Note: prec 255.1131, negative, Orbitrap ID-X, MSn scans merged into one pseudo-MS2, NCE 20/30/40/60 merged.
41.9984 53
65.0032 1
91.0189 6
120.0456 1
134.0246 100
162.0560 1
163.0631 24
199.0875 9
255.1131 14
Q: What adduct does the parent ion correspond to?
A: [M-H]-
Q: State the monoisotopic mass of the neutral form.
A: 256.1212
Q: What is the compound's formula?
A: C15H16N2O2
Q: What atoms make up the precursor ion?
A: C15H15N2O2-
Q: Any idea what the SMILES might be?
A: CCC(=O)Nc1cccc(OCc2cccnc2)c1
